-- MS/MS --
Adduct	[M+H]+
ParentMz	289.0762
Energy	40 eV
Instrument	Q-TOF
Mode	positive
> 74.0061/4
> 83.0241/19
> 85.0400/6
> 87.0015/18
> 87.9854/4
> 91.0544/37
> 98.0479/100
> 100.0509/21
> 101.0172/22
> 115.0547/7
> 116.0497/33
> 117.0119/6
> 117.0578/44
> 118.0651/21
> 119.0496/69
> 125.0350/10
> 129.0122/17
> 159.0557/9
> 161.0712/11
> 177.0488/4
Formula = C13H12N4O2S
Precursor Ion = C13H13N4O2S+
Fragments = 161.0712 C9H9N2O+; 159.0557 C9H7N2O+; 129.0122 C4H5N2OS+; 101.0172 C3H5N2S+; 98.0479 C4H6N2O+; 91.0544 C7H7+; 87.0015 C2H3N2S+; 83.0241 C3H3N2O+
Smiles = Cc1nnc(CSc2nnc(-c3ccccc3C)o2)o1
